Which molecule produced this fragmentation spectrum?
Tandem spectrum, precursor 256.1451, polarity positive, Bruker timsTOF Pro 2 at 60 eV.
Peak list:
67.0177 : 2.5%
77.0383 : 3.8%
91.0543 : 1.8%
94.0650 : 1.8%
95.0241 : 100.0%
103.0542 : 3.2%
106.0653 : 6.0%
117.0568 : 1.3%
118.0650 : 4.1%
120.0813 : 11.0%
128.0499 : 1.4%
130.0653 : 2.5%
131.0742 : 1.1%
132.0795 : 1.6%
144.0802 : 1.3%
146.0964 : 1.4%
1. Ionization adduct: [M+H]+
2. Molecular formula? C15H17N3O
3. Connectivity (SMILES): CC1CCCN(C(=O)c2cc[nH]n2)c2ccccc21
